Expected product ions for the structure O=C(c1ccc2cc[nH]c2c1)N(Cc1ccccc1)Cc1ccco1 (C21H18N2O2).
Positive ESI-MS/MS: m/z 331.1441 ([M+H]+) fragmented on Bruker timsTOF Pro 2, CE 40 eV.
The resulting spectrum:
High (30-100%): 144.0451 81.0349 | Mid (5-30%): 116.0506 91.0555 | Low (0-5%): 130.0660
Ion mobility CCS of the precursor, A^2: 179.1
